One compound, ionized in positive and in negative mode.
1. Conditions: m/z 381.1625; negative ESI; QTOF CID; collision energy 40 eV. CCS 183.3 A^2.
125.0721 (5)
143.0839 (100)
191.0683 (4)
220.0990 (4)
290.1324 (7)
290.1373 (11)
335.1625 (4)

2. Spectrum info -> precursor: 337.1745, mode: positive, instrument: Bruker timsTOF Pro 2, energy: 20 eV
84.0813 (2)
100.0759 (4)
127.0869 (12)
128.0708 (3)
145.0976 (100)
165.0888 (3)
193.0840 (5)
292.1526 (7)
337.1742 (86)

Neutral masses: 336.1643 from 381.1625 as [M+HCOO]-; 336.1672 from 337.1745 as [M+H]+.
Formula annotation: C15H23F3N2O3
Which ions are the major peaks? from the [M+HCOO]- precursor, 290.1373 C14H19F3NO2-, 143.0839 C6H11N2O2-, 125.0721 C6H9N2O-
Annotated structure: NC(=O)C1(O)CCCN(C(=O)CC2CCC(C(F)(F)F)CC2)C1
